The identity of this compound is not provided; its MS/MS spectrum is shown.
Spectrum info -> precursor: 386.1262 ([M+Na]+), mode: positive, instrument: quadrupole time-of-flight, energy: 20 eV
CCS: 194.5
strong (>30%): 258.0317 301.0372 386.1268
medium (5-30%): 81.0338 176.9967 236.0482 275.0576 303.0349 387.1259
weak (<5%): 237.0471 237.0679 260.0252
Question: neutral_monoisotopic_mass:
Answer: 363.1365
Question: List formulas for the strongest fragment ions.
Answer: 301.0372 C11H10N4NaO3S+, 275.0576 C10H12N4NaO2S+, 258.0317 C10H9N3NaO2S+, 236.0482 C10H10N3O2S+, 81.0338 C5H5O+
Question: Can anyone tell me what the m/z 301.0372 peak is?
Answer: C11H10N4NaO3S+
Question: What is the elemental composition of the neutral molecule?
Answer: C16H21N5O3S
Question: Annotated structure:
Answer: CC(Sc1nncn1Cc1ccco1)C(=O)NC(=O)NC1CCCC1
